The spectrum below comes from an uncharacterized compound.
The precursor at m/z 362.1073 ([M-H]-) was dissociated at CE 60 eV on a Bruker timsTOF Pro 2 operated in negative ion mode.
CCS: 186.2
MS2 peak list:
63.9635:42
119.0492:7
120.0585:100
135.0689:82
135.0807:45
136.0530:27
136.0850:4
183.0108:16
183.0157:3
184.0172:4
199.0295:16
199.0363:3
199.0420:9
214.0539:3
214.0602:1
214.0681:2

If [M-H]- is correct, the neutral compound is 362.1073 + 1.0073 = 363.1146 Da.
Mass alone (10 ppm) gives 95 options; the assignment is C18H21NO5S, error +1.5 ppm, RDBE 9.
My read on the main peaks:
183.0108 C8H7O3S-, loss of C10H13NO2
135.0807 C9H11O-, loss of C9H9NO4S
135.0689 C8H9NO-, loss of C10H11O4S
120.0585 C8H8O-, loss of C10H12NO4S
63.9635 O2S-, loss of C18H20NO3
These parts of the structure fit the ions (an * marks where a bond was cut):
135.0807 *c1ccc(OC)c(C)c1C
Taken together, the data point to COc1ccc(S(=O)(=O)NC(Cc2ccccc2)C(=O)O)c(C)c1C (C18H21NO5S).
